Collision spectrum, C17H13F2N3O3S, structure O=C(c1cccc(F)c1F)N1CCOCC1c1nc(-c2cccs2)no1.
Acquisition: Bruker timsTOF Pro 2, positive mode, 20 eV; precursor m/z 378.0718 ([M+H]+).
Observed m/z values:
│ m/z │ intensity (%) │ ion │
│ 141.0153 │ 19 │ C7H3F2O+ │
│ 226.0682 │ 100 │  │
│ 254.0631 │ 6 │  │
